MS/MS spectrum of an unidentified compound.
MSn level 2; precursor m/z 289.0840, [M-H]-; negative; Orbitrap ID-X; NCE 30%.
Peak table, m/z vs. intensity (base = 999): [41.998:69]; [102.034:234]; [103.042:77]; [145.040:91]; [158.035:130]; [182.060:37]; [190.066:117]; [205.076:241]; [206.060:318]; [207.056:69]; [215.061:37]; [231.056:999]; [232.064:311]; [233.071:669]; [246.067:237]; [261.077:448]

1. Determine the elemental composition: C15H10N6O
2. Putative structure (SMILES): N#Cc1cccc(C(=O)Nc2cccc(-c3nn[nH]n3)c2)c1
